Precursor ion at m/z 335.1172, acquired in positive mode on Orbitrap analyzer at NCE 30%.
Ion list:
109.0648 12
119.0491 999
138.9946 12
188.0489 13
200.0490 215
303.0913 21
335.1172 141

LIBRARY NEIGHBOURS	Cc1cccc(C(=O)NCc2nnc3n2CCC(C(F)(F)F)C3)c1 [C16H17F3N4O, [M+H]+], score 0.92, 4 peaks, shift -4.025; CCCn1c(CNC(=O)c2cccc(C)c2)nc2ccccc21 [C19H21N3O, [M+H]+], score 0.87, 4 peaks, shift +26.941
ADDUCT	[M+H]+
NEUTRAL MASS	334.1100
FORMULA	C15H18N4O3S
FRAGMENTS	200.0490 C7H10N3O2S+; 119.0491 C8H7O+
SMILES	n1(C)c(CNC(=O)c2cccc(C)c2)nnc1SCC(=O)OC
